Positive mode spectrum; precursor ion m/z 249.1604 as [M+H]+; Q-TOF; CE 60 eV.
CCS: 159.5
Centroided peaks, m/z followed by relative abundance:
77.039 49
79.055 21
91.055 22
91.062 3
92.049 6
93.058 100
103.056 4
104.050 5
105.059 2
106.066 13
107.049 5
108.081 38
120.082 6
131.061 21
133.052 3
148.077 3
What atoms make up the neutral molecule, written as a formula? C14H20N2O2. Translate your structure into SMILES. CC(=O)Nc1cc(C(=O)N(C)C(C)C)ccc1C.
